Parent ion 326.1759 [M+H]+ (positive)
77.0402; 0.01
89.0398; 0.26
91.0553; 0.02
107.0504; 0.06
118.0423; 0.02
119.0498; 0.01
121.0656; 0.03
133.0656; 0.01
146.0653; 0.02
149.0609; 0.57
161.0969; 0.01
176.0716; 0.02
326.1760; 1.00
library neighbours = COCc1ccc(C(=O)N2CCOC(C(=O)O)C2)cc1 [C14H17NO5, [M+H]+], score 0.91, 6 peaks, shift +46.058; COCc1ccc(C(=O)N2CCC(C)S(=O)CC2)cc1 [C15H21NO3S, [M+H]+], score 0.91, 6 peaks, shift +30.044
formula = C20H23NO3
diagnostic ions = 91.0553 = benzyl/tropylium
smiles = COCc1ccc(C(=O)N2CCC(c3ccc(O)cc3)CC2)cc1
name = 4-{1-[4-(methoxymethyl)benzoyl]piperidin-4-yl}phenol
instrument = Bruker timsTOF Pro 2
collision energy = stepped 20/40/60 eV
ccs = 188.2
